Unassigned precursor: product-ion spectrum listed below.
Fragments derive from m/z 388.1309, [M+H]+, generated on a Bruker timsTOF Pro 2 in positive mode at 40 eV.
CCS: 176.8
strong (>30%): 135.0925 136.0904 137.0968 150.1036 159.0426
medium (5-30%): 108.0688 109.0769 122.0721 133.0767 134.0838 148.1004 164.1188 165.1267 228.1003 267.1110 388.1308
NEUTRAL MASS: 387.1228
PRECURSOR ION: C17H21F3N3O2S+
FRAGMENTS: 159.0426 C8H6F3+, 134.0838 C8H10N2+, 108.0688 C6H8N2+
FORMULA: C17H20F3N3O2S
RDBE: 8
SMILES: CN(C1CCCc2c1cnn2C)S(=O)(=O)Cc1cccc(C(F)(F)F)c1
NAME: N-methyl-N-(1-methyl-4,5,6,7-tetrahydro-1H-indazol-4-yl)-1-[3-(trifluoromethyl)phenyl]methanesulfonamide
